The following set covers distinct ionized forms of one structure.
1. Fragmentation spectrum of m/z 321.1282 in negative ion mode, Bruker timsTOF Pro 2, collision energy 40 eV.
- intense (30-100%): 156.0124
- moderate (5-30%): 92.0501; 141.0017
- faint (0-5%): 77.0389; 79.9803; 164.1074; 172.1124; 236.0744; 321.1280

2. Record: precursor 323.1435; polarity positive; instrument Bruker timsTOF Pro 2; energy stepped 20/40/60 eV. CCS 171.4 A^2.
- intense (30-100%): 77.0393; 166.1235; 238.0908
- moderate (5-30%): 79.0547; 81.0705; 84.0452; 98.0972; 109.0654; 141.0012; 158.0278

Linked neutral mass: 322.1355 from 321.1282 as [M-H]-; 322.1362 from 323.1435 as [M+H]+
Q: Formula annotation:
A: C16H22N2O3S
Q: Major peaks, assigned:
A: from the [M-H]- precursor, 156.0124 C6H6NO2S-, 141.0017 C6H5O2S-, 92.0501 C6H6N-
Q: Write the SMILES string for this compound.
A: C=CCNC(=O)C1(NS(=O)(=O)c2ccccc2)CCCCC1
